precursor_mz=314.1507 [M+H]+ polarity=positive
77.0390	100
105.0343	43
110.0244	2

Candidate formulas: C9H21ClFN7O2 (+1.6 ppm), C17H19N3O3 (+2.5 ppm), C15H16FN7 (-5.4 ppm), C17H19F4N (-6.2 ppm); 34 CHNOPSFCl formulas within 10 ppm. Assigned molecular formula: C17H19N3O3. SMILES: Cc1cc(C(=O)NC2CCCN(C(=O)c3ccccc3)C2)no1. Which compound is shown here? N-(1-benzoylpiperidin-3-yl)-5-methyl-1,2-oxazole-3-carboxamide. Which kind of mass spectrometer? Bruker timsTOF Pro 2. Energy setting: 60 eV. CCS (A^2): 173.0.
